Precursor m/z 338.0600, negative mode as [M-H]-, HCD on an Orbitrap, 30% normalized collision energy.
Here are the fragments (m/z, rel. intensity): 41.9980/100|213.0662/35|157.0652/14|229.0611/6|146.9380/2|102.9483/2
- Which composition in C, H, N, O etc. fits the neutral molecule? C17H13N3O3S
- In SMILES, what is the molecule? Cc1ccc2c(C)c(C(=O)Nc3nonc3-c3cccs3)oc2c1
